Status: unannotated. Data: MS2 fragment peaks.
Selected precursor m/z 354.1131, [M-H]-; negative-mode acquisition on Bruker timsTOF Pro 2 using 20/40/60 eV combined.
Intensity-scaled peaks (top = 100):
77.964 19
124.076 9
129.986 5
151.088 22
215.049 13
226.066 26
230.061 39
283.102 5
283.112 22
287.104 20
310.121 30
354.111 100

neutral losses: CO2 (carbon dioxide) to 310.121
formula: C15H21N3O5S
smiles: CC1C2CN(S(=O)(=O)c3cnn(C4CCOCC4)c3)C1(C(=O)O)C2
